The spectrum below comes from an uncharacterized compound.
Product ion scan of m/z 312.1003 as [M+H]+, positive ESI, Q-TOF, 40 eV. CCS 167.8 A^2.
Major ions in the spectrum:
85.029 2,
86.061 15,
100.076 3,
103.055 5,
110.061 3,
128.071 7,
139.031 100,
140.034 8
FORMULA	C15H18ClNO4
GROUPS	carboxylic acid, amide, benzene ring, morpholine, aryl chloride
SMILES	Cc1cccc(Cl)c1CC(=O)N1CCOC(CC(=O)O)C1
NAME	2-{4-[2-(2-chloro-6-methylphenyl)acetyl]morpholin-2-yl}acetic acid
